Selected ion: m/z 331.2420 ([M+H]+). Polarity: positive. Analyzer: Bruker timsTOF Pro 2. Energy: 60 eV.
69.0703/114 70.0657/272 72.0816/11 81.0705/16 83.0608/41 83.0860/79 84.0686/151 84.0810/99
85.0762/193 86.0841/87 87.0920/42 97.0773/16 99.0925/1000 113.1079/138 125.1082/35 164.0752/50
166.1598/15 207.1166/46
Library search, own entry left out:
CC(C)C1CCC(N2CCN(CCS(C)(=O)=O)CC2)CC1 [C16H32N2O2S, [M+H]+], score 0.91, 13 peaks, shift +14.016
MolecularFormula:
C17H34N2O2S
Peak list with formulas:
99.0925 C5H11N2+; 85.0762 C4H9N2+; 70.0657 C4H8N+
Any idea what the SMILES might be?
CCS(=O)(=O)CCN1CCN(C2CCC(C(C)C)CC2)CC1
